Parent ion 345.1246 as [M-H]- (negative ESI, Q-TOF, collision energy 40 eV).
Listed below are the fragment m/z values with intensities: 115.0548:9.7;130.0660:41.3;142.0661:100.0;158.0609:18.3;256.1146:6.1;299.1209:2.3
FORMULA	C21H18N2O3
GROUPS	carboxylic acid, amide, benzene ring, pyridine
NAME	2-(2-methylquinoline-4-amido)-2,3-dihydro-1H-indene-2-carboxylic acid
SMILES	c12ccccc1c(C(=O)NC1(C(=O)O)Cc3ccccc3C1)cc(C)n2
